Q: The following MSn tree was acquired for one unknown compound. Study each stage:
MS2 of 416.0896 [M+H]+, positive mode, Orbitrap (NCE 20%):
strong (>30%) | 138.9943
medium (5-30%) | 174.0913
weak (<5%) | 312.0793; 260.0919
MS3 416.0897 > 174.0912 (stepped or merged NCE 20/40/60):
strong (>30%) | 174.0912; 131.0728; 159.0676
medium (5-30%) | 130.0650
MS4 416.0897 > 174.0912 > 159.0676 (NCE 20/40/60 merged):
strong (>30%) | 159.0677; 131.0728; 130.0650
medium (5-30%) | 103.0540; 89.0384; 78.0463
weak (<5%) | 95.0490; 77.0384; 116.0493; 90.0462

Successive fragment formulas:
C21H19ClNO6+ -(C10H7ClO5)-> C11H12NO+ -(CH3)-> C10H9NO+
- Elemental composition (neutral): C21H18ClNO6
- Chemical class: Indoles and derivatives / Benzoylindoles
- Write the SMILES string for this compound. COc1ccc2c(c1)c(CC(=O)OCC(=O)O)c(C)n2C(=O)c1ccc(Cl)cc1
- Give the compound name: acemetacin
